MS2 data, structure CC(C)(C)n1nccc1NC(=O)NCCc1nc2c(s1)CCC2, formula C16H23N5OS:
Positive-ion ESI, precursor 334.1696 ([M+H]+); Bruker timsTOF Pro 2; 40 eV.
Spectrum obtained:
82.0407: 0.04 "C3H4N3+", 84.0562: 0.06 "C3H6N3+", 99.0267: 0.03, 110.0354: 1.00 "C4H4N3O+", 139.0452: 0.02 "C7H9NS+", 140.0532: 0.67 "C7H10NS+", 152.0533: 0.55 "C8H10NS+", 169.0801: 0.37 "C8H13N2S+", 195.0592: 0.39 "C9H11N2OS+"
